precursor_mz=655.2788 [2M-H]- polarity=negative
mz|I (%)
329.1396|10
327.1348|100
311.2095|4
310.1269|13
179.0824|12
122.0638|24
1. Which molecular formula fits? C18H20N2O4
2. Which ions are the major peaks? 327.1348 C18H19N2O4-, 179.0824 C9H11N2O2-
3. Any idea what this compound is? 2-[1-(2-cyclopropyl-4-methyl-1,3-oxazol-5-yl)-N-methylformamido]-3-phenylpropanoic acid
4. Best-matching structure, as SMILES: Cc1nc(C2CC2)oc1C(=O)N(C)C(Cc1ccccc1)C(=O)O
5. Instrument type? Bruker timsTOF Pro 2
6. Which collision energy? 20/40/60 eV combined
7. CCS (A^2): 236.9
